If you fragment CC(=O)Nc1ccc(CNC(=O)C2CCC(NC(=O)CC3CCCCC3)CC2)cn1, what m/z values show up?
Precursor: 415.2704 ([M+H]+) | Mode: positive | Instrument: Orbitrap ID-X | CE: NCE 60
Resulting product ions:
strong (>30%): 107.0603 [C6H7N2+] 126.0913 [C7H12NO+]
medium (5-30%): 55.0542 [C4H7+] 166.0977 [C8H12N3O+] 97.1012 [C7H13+] 148.0869 [C8H10N3+]
weak (<5%): 83.0854 [C6H11+] 81.0697 [C6H9+] 149.0708 [C8H9N2O+] 124.0867 [C6H10N3+]
